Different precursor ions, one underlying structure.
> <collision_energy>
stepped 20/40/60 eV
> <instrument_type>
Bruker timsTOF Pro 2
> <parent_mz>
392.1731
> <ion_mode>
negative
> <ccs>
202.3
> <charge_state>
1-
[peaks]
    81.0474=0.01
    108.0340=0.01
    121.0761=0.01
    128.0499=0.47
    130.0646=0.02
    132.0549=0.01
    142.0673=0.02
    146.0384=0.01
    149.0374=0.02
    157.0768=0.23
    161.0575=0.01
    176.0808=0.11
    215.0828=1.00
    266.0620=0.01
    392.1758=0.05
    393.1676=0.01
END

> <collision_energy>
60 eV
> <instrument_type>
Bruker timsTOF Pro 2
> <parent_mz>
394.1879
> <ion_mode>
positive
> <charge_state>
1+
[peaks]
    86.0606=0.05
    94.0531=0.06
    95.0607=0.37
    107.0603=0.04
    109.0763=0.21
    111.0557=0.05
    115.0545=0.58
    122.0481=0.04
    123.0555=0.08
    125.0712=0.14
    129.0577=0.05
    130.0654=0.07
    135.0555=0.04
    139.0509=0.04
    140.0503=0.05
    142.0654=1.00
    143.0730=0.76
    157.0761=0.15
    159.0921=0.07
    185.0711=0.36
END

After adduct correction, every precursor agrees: 393.1804 from 392.1731 as [M-H]-; 393.1806 from 394.1879 as [M+H]+.
Q: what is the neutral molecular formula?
C21H23N5O3
Assign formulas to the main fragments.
from the [M-H]- precursor, 215.0828 C12H11N2O2-, 157.0768 C10H9N2-, 128.0499 C9H6N-
Structure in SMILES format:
CCN1C(=O)COC(C(=O)NCc2cnc3ccccc3c2)C1c1cnn(C)c1
Annotated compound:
rac-(2R,3S)-4-ethyl-3-(1-methyl-1H-pyrazol-4-yl)-5-oxo-N-[(quinolin-3-yl)methyl]morpholine-2-carboxamide
